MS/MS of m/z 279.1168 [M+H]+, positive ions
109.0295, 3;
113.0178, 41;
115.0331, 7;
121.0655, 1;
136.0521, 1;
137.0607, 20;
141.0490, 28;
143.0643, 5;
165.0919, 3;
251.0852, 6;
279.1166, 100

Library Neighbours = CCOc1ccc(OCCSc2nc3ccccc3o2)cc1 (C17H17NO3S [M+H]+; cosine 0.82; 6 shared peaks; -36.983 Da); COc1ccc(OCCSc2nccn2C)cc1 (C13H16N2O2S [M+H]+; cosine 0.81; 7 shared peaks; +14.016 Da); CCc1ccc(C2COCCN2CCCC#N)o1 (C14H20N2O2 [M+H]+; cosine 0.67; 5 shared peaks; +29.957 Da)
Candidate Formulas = C14H15F5 (+0.5 ppm), C14H18N2O2S (+2.2 ppm), C16H16F2O2 (-8.3 ppm); 28 CHNOPSFCl formulas within 10 ppm
Formula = C14H18N2O2S
Fragments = 251.0852 C12H15N2O2S+, 141.0490 C6H9N2S+, 137.0607 C8H9O2+, 115.0331 C4H7N2S+, 113.0178 C4H5N2S+
Name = 2-{[2-(2-ethoxyphenoxy)ethyl]sulfanyl}-1-methyl-1H-imidazole
Smiles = S(CCOc1ccccc1OCC)c1nccn1C
Instrument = Bruker timsTOF Pro 2
Collision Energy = 20 eV
Ccs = 159.7
